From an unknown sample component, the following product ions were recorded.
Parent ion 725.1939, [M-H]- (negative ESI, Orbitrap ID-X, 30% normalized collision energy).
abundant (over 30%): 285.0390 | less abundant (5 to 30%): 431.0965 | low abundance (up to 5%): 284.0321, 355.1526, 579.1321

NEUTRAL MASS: 726.2007
FORMULA: C32H38O19
CLASS: Flavonoid glycosides
GROUPS: phenol; alcohol; glycoside; benzene ring
SMILES: CC1OC(Oc2cc(O)c3c(=O)c(OC4OC(CO)C(OC5OC(CO)C(O)C(O)C5O)C4O)c(-c4ccc(O)cc4)oc3c2)C(O)C(O)C1O
